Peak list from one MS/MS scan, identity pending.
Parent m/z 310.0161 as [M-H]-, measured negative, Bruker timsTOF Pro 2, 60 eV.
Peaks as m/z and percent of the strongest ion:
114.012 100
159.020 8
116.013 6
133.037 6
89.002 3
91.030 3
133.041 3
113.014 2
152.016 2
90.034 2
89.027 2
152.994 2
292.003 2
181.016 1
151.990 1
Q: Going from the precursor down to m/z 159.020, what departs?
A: C5H7Cl2N
Q: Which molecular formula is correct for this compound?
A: C13H11Cl2N3O2
Q: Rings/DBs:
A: 9
Q: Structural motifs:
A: amide; benzene ring; aryl chloride
Q: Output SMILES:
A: c1(C(=O)Nc2ccc(C(N)=O)c(Cl)c2)cc(Cl)cn1C
